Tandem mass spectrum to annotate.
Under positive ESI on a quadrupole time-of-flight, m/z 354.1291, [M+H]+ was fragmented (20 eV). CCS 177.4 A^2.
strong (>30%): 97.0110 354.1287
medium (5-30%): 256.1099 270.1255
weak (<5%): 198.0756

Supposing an [M+H]+ ion, M works out to 354.1291 - 1.0073 = 353.1218 Da.
Formula: C16H20FN3O3S, +2.5 ppm, RDBE 8 (one of 81 candidates at 10 ppm).
Candidate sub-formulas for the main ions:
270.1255 C12H17FN3O3+, loss of C4H4S
256.1099 C11H15FN3O3+, loss of C5H6S
97.0110 C5H5S+, loss of C11H16FN3O3
Rough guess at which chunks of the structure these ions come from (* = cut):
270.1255 *CN1CC(F)CC1CN(C)C(=O)c1cc(OC)no1
256.1099 *N1CC(F)CC1CN(C)C(=O)c1cc(OC)no1
97.0110 *Cc1cccs1
Everything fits COc1cc(C(=O)N(C)CC2CC(F)CN2Cc2cccs2)on1, a C16H20FN3O3S molecule.
Any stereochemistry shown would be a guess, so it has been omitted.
